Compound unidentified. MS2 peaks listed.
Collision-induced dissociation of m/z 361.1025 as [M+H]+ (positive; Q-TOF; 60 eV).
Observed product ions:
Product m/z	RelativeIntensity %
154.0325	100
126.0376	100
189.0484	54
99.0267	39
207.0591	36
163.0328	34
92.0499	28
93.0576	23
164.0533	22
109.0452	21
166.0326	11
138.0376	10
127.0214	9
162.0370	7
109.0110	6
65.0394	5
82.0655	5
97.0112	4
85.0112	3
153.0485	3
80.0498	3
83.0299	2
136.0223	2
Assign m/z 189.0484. C10H9N2S+
Q: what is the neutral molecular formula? C18H17FN2O3S
Structure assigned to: 1-{5,6-dimethyl-4-oxo-3H,4H-thieno[2,3-d]pyrimidin-2-yl}ethyl 2-(4-fluorophenyl)acetate
SMILES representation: Cc1sc2nc(C(C)OC(=O)Cc3ccc(F)cc3)[nH]c(=O)c2c1C
